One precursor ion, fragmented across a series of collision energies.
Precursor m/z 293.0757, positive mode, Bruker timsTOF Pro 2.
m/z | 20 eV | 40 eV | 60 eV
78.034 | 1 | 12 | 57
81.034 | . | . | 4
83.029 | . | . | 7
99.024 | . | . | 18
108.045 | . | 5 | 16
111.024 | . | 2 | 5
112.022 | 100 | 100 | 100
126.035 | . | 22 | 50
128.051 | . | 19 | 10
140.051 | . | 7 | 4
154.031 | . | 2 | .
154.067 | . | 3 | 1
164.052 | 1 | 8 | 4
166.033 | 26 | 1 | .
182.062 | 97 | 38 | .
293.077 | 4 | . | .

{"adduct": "[M+H]+", "fragments": "182.062 C9H9FNO2+, 128.051 C6H7FNO+, 126.035 C6H5FNO+, 112.022 C5H6NS+, 108.045 C6H6NO+, 78.034 C5H4N+", "formula": "C14H13FN2O2S", "smiles": "O=C(CCSc1ccccn1)Nc1ccc(O)cc1F"}
